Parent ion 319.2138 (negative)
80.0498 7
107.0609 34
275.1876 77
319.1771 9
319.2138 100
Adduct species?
[M-H]-
What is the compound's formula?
C17H28N4O2
Precursor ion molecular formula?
C17H27N4O2-
What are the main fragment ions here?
275.1876 C15H23N4O-, 107.0609 C6H7N2-
RDBE:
6
Which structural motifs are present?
amide; tertiary amine; piperazine; pyrazole
Enter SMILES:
C1CN(CC(C)C)CCN1C(=O)c1n[nH]c2c1CC(C)OC2C
Which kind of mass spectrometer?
Orbitrap ID-X
Collision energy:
NCE 20/45/60 merged
